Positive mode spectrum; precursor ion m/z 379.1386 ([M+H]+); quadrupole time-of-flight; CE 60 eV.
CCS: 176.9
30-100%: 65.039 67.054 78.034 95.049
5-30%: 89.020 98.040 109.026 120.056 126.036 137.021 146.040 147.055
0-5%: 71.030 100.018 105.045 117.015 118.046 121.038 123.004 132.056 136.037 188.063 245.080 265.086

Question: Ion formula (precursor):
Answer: C18H18F3N4O2+
Question: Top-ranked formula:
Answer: C18H17F3N4O2
Question: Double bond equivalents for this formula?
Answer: 11
Question: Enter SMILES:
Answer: CC(C)C#CC(=O)N1CCC(c2nc(-c3ccccn3)no2)(C(F)(F)F)C1
